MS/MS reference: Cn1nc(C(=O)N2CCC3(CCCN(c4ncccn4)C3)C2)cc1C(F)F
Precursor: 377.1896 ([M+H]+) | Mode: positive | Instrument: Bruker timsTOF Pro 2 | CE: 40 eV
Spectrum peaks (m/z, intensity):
strong (>30%): 159.037 [C6H5F2N2O+]
medium (5-30%): 79.055 [C6H7+] 96.056 107.086 108.057 122.072 188.064 [C7H8F2N3O+] 190.134 202.135 377.190 [C18H23F2N6O+]
